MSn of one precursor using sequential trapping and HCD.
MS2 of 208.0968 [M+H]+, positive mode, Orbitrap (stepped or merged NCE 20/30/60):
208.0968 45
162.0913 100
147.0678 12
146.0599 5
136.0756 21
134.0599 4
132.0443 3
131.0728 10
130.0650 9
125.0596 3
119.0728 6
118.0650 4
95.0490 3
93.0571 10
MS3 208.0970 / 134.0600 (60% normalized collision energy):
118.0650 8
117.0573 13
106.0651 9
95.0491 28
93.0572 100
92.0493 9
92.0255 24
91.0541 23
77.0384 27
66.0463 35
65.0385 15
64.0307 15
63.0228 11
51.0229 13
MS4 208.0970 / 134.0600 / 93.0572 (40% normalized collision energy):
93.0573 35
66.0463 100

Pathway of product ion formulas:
C11H14NO3+, minus C3H6O2 gives C8H8NO+, minus C2HO gives C6H7N+
Q: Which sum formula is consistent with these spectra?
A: C11H13NO3
Q: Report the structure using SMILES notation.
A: COc1ccc2c(c1)NC(C(=O)O)CC2
